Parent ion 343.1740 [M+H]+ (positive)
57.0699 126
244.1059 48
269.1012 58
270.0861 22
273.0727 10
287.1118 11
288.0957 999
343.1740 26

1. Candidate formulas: C16H21F3N4O (-0.1 ppm), C18H27FO3S (+0.7 ppm), C15H32Cl2N2S (+1.2 ppm), C13H28ClFN4OS (+3.2 ppm), C9H18F4N10 (+4.4 ppm); 26 CHNOPSFCl formulas within 5 ppm
2. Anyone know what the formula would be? C16H21F3N4O
3. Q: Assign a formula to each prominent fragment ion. 269.1012 C12H12F3N4+; 244.1059 C11H13F3N3+; 57.0699 C4H9+
4. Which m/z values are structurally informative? 57.0699 = butyl cation
5. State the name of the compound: 5-tert-butyl-N-(2-methylpropyl)-7-(trifluoromethyl)pyrazolo[1,5-a]pyrimidine-2-carboxamide
6. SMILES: CC(C)CNC(=O)c1cc2nc(C(C)(C)C)cc(C(F)(F)F)n2n1
7. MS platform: Orbitrap ID-X
8. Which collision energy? 45% (normalized)
